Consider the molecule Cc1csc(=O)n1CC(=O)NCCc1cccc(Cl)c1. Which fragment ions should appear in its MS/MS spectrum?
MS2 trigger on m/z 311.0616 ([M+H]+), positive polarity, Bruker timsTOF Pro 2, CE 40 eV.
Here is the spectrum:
intense (30-100%):
100.022 [C4H6NS+] 128.017 [C5H6NOS+]
moderate (5-30%):
73.011 156.012 [C6H6NO2S+]
faint (0-5%):
139.031 [C8H8Cl+]
CCS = 163.1
